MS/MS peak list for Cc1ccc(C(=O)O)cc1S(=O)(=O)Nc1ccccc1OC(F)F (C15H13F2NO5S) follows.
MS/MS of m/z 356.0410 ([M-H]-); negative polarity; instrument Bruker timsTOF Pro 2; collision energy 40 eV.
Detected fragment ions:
# large [above 30% of base peak]
158.042 [C7H6F2NO-] / 118.030 [C7H4NO-] / 108.046 [C6H6NO-] / 155.017 [C7H7O2S-]
# medium [5-30%]
135.045 [C8H7O2-] / 199.007 [C8H7O4S-] / 154.010
# small [below 5%]
180.996 / 82.961 / 91.055 [C7H7-] / 134.037 [C8H6O2-] / 198.092 / 63.962 [O2S-] / 208.077
CCS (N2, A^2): 171.2
